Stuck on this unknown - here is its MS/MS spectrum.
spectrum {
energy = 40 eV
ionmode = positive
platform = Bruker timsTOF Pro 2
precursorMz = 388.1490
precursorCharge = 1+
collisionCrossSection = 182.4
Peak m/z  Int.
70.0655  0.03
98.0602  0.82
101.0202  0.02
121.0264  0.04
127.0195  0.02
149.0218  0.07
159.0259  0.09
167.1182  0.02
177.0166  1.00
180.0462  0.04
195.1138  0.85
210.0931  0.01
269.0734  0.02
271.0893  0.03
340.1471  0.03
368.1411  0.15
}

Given [M+H]+, one obtains M = 388.1490 - 1.0073 = 387.1417 Da.
109 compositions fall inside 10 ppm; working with C17H20F3N3O4 (+2.9 ppm; RDBE 8).
Explained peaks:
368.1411 C17H20F2N3O4+, loss of hydrogen fluoride (FH)
177.0166 C7H4F3O2+, loss of C10H17N3O2
149.0218 C6H4F3O+, loss of C11H17N3O3
121.0264 C5H4F3+, loss of C12H17N3O4
98.0602 C5H8NO+, loss of C12H13F3N2O3
Parts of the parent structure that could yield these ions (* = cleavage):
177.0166 *C(=O)c1cc(C)oc1C(F)(F)F
149.0218 *c1cc(C)oc1C(F)(F)F
98.0602 *C(=O)N1CCCC1
Everything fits Cc1cc(C(=O)N2CCN(C(=O)C(=O)N3CCCC3)CC2)c(C(F)(F)F)o1, a C17H20F3N3O4 molecule.
